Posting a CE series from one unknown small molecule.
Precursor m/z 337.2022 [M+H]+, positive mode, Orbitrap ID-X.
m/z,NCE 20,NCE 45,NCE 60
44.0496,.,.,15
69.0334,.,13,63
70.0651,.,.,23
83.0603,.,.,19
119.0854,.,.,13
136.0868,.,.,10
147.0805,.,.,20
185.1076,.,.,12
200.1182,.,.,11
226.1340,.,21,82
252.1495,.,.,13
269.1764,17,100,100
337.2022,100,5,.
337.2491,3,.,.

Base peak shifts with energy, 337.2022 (C20H25N4O+) first, then 269.1764 (C16H21N4+) at the top of the ramp.
Question: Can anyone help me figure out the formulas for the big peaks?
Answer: 269.1764 C16H21N4+; 252.1495 C16H18N3+; 226.1340 C14H16N3+; 200.1182 C12H14N3+; 185.1076 C12H13N2+; 136.0868 C7H10N3+; 83.0603 C4H7N2+; 70.0651 C4H8N+
Question: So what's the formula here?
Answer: C20H24N4O
Question: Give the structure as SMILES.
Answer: Cc1ccc(-c2ccc(N3CCN(C(=O)C4CC4)CC3)nn2)c(C)c1
